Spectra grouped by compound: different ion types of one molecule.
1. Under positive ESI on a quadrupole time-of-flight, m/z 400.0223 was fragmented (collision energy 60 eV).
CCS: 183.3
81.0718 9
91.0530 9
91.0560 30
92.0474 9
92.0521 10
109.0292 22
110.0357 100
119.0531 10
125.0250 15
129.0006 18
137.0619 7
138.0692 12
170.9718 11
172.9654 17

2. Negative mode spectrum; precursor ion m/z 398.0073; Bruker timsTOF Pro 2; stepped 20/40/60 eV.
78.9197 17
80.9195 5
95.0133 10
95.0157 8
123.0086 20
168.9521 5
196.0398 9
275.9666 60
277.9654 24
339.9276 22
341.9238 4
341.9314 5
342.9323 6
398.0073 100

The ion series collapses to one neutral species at 399.0150 from 400.0223 as [M+H]+, 399.0146 from 398.0073 as [M-H]-.
Q: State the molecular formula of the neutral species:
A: C16H18BrNO4S
Q: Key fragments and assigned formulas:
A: from the [M+H]+ precursor, 138.0692 C8H10O2+, 91.0530 C7H7+
Q: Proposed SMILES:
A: CCOc1ccc(OCC)c(S(=O)(=O)Nc2ccc(Br)cc2)c1
